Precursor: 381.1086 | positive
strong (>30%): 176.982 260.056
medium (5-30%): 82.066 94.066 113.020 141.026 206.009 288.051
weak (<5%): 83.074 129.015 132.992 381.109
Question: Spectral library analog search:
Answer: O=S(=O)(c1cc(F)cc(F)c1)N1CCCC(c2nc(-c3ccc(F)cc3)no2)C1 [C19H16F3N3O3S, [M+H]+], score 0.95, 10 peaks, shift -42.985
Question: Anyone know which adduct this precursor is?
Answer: [M+H]+
Question: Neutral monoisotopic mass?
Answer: 380.1006
Question: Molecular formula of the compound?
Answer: C18H18F2N2O3S
Question: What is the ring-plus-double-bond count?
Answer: 10
Question: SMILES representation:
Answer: O=C(Nc1ccccc1)C1CCN(S(=O)(=O)c2cccc(F)c2F)CC1
Question: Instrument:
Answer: Bruker timsTOF Pro 2
Question: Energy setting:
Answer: stepped 20/40/60 eV
Question: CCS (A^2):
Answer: 181.4
